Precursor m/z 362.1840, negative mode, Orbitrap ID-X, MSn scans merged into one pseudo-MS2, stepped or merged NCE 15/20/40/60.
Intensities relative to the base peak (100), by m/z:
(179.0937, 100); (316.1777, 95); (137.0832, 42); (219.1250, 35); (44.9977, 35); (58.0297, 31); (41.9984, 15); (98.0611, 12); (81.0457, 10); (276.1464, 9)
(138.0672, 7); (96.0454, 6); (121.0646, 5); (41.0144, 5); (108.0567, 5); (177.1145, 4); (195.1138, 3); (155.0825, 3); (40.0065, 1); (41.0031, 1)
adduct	[M+HCOO]-
candidate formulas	C8H25ClFN9O (+1.1 ppm), C16H23N5O2 (+2.0 ppm), C11H24ClN9 (+4.7 ppm); 9 CHNOPSFCl formulas within 5 ppm
formula	C16H23N5O2
smiles	O=C(CC1CCCC(=O)N1)NCc1nnc(C2CC2)n1C1CC1
